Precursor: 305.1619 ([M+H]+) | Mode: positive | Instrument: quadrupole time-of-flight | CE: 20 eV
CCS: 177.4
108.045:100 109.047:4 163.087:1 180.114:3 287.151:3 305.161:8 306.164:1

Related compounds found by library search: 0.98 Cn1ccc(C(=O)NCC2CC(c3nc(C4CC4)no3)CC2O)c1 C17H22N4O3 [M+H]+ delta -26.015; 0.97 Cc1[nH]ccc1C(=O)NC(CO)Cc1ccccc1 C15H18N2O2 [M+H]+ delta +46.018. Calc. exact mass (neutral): 304.1535. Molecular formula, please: C15H20N4O3. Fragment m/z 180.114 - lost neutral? C6H7NO2. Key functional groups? amide, alcohol. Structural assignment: Cc1noc(C2CC(O)C(CNC(=O)c3ccn(C)c3)C2)n1.
